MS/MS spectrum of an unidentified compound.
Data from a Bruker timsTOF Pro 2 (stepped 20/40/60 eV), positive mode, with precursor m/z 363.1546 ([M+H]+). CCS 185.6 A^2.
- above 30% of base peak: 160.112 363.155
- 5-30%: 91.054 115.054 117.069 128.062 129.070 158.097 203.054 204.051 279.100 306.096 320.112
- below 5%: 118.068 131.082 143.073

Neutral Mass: 362.1467
Fragments: 320.112 C15H13F3N5+; 160.112 C11H14N+; 117.069 C9H9+
Formula: C17H17F3N6
Groups: tertiary amine, aniline nitrogen, benzene ring, pyrrolidine, pyrimidine, trifluoromethyl
Smiles: CN1CCC(Nc2cc(C(F)(F)F)nc3ncnn23)C1c1ccccc1
